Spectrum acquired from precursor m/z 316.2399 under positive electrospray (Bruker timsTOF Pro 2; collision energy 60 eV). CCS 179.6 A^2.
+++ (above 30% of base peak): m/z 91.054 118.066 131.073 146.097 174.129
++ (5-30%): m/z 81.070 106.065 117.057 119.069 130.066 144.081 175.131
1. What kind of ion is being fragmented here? [M+H]+
2. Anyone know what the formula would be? C19H29N3O
3. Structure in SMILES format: NC1CCCC(C(=O)NCc2ccccc2N2CCCCC2)C1
